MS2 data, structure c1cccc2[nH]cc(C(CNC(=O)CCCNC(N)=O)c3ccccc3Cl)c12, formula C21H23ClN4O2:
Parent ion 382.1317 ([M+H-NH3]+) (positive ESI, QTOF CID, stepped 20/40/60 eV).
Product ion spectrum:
102.047 11
118.065 21
119.073 15
137.016 40
154.042 47
218.097 24
219.104 23
254.074 100
265.074 25
Collision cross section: 191.3
